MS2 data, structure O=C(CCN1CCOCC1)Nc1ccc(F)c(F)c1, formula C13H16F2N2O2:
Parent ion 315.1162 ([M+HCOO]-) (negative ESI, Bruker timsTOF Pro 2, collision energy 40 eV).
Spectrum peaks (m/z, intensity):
269.1110 Th / 100 C13H15F2N2O2-
182.0420 Th / 81 C9H6F2NO-
128.0314 Th / 59 C6H4F2N-
168.0267 Th / 3 C8H4F2NO-
Ion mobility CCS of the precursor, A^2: 171.5
